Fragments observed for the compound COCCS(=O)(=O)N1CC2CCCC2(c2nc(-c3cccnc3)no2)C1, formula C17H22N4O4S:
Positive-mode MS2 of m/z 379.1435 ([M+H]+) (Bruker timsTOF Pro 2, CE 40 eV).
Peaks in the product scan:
strong (>30%): 110.0969 214.0981
medium (5-30%): 93.0699 108.0809 109.0891 136.1124 168.1392 232.1002 257.1398 291.0903 379.1443
